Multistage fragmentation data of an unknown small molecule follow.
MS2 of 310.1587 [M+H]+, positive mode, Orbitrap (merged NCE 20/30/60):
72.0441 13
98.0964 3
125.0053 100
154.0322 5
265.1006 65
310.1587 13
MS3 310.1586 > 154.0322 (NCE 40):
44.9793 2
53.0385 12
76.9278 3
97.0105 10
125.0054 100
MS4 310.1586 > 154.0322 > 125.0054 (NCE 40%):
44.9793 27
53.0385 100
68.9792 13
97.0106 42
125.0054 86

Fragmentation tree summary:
C15H24N3O2S+ -(C8H16N2O)-> C7H8NOS+ -(CH3N)-> C6H5OS+
{"formula": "C15H23N3O2S", "smiles": "Cc1csc(C(=O)NCC2CCN(C(=O)N(C)C)CC2)c1"}
